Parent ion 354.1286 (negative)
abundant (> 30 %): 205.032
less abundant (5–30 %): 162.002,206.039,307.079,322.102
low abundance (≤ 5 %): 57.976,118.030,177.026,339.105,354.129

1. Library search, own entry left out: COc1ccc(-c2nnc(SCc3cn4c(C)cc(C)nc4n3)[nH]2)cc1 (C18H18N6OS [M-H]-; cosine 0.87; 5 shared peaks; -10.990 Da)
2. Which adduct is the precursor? [M-H]-
3. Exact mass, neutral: 355.1354
4. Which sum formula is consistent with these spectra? C19H21N3O2S
5. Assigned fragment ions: 322.102 C18H16N3OS-; 206.039 C9H8N3OS-; 205.032 C9H7N3OS-
6. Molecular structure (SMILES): COc1ccc(-c2nc(SCC(Cc3ccccc3)OC)n[nH]2)cc1
7. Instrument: Orbitrap ID-X
8. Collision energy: 30% (normalized)
